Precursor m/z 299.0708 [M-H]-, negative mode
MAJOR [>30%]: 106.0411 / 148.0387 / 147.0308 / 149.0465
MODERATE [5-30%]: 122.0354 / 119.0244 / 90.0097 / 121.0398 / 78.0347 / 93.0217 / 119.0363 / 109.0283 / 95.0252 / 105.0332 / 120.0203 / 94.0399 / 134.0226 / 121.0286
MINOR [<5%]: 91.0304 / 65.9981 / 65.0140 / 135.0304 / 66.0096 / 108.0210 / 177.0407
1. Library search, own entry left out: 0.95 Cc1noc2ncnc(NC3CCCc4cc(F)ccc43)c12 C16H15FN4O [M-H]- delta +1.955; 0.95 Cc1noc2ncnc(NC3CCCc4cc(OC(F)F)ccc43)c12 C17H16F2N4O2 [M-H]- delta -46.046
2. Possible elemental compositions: C15H13ClN4O (+1.0 ppm), C14H13N4O2P (+1.5 ppm), C9H14F2N2O7 (+3.9 ppm), C13H12N6OS (-4.2 ppm), C14H17ClO5 (+5.4 ppm); 57 CHNOPSFCl formulas within 10 ppm
3. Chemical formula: C15H13ClN4O
4. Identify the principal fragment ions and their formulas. 148.0387 C6H4N4O-, 147.0308 C6H3N4O-, 106.0411 C5H4N3-
5. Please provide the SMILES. Cc1noc2ncnc(NC3CCc4cc(Cl)ccc43)c12
6. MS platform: Bruker timsTOF Pro 2
7. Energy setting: 60 eV
8. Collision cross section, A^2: 169.2
